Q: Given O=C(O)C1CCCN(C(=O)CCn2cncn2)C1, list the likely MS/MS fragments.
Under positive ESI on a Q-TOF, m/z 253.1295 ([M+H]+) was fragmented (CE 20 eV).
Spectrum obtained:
mz,intensity
124.050,162
128.071,37
166.087,81
184.097,999
253.130,330
CCS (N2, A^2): 153.9
